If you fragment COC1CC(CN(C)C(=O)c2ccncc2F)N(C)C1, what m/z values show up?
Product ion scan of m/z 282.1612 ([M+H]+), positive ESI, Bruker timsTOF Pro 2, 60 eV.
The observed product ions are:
[67.0421:7] C4H5N+;[68.0501:8] C4H6N+;[69.0141:14];[76.0188:22];[77.0392:6];
[78.0339:4] C5H4N+;[79.0547:7] C6H7+;[80.0500:47] C5H6N+;[81.0577:35] C5H7N+;[82.0656:53] C5H8N+;
[84.0812:7] C5H10N+;[94.0657:41] C6H8N+;[96.0248:100] C5H3FN+;[96.0813:38] C6H10N+;[98.0409:5] C5H5FN+;
[100.0761:4] C5H10NO+;[114.0916:3] C6H12NO+;[124.0197:71] C6H3FNO+;[128.1076:6] C7H14NO+;[137.0510:5] C7H6FN2+
CCS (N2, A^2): 161.7
